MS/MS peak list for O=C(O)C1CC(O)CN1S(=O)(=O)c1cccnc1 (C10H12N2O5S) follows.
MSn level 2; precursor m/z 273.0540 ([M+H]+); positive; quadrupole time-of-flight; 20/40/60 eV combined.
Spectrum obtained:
tall (>30%): 79.0420, 227.0488, 273.0543 | medium (5-30%): 68.0499, 78.0342, 96.0447, 144.0116, 160.0066
CCS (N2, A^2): 156.8
